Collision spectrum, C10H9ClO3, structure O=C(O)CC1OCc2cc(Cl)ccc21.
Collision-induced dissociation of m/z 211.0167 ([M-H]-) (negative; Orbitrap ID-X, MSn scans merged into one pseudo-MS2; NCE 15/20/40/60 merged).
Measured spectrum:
>30%: m/z 167.0265 211.0165
5-30%: m/z 126.9953 137.0160 139.0322
<5%: m/z 165.0108
